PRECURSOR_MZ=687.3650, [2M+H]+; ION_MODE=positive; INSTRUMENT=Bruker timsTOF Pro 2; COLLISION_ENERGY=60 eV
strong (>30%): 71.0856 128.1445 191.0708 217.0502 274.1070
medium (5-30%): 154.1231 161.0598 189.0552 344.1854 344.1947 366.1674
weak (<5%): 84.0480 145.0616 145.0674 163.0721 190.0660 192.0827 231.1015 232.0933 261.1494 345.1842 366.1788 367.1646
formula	C20H25NO4
fragments	344.1854 C20H26NO4+; 217.0502 C12H9O4+; 191.0708 C11H11O3+; 189.0552 C11H9O3+; 161.0598 C10H9O2+; 154.1231 C9H16NO+; 128.1445 C8H18N+; 71.0856 C5H11+
smiles	COc1ccc2c(CC(=O)N(C3CC3)C(C)C(C)C)cc(=O)oc2c1
name	N-cyclopropyl-2-(7-methoxy-2-oxo-2H-chromen-4-yl)-N-(3-methylbutan-2-yl)acetamide
